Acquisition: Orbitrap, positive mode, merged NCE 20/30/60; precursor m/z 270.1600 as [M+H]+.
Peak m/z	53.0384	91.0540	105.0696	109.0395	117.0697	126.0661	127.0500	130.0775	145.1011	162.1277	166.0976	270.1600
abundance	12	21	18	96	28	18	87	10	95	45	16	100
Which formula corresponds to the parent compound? C16H19N3O
2D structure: CCC1Cc2ccccc2CN1C(=O)c1cc(C)[nH]n1
